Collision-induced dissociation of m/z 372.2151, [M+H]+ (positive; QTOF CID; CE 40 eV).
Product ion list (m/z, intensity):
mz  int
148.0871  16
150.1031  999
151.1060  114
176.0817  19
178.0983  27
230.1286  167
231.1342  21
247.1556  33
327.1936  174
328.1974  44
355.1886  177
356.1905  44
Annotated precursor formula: C18H26N7O2+
Which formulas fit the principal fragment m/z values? 355.1886 C18H23N6O2+, 327.1936 C17H23N6O+, 247.1556 C13H19N4O+, 230.1286 C13H16N3O+, 150.1031 C8H12N3+
Formula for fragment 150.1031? C8H12N3+
Suggest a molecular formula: C18H25N7O2
rdbe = 10
Functional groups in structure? amide, lactam, tertiary amine, piperidine, pyrazole
Tentative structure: Cn1cc(N2CCCC(N3CCCC(c4cc(C(N)=O)[nH]n4)C3)C2=O)cn1
